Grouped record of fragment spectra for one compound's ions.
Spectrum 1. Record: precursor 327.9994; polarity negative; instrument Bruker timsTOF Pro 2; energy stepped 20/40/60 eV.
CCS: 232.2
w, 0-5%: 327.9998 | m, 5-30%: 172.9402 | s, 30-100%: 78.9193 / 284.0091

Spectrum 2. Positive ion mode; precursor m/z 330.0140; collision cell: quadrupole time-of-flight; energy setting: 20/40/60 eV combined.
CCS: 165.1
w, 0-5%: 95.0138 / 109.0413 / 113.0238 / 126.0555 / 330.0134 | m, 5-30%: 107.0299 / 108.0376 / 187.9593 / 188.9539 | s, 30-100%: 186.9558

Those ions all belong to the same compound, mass 329.0067 from 327.9994 as [M-H]-, 329.0067 from 330.0140 as [M+H]+.
1. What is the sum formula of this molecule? C13H13BrFNO3
2. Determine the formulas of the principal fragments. from the [M-H]- precursor, 284.0091 C12H12BrFNO-; 172.9402 C6H3BrF-; 78.9193 Br-
3. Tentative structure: CN(Cc1cc(Br)ccc1F)C(=O)C1(C(=O)O)CC1
